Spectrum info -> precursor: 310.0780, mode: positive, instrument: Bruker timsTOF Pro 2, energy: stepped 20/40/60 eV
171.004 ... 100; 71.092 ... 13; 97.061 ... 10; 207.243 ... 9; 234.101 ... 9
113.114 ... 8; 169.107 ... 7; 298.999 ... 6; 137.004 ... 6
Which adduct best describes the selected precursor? [M+H]+. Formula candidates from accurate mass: C14H16ClN3OS (+1.5 ppm), C12H7N9O2 (-5.0 ppm), C7H13ClFN9S (+6.5 ppm), C11H11F4N3O3 (-9.5 ppm); 60 CHNOPSFCl formulas within 10 ppm. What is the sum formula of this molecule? C14H16ClN3OS. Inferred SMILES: Cc1[nH]nc(C(=O)NC2CCCc3sc(Cl)cc32)c1C. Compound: N-(2-chloro-4,5,6,7-tetrahydro-1-benzothiophen-4-yl)-4,5-dimethyl-1H-pyrazole-3-carboxamide.
